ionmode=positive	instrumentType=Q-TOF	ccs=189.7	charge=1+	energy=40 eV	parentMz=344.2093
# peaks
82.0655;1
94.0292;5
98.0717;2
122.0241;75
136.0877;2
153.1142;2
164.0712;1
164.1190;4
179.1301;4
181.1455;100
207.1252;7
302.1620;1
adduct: [M+H]+
formula: C18H25N5O2
smiles: c1nc(OC(C)C)ccc1C(=O)N1CCC(c2nncn2CC)CC1
name: 5-[4-(4-ethyl-4H-1,2,4-triazol-3-yl)piperidine-1-carbonyl]-2-(propan-2-yloxy)pyridine
